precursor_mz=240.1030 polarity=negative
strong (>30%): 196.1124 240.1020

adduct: [M-H]-
formula: C15H15NO2
fragments: 196.1124 C14H14N-
neutral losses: CO2 (carbon dioxide) to 196.1124
smiles: Cc1cccc(Nc2ccccc2C(=O)O)c1C
name: mefenamic acid
instrument: Orbitrap ID-X
collision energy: NCE 20
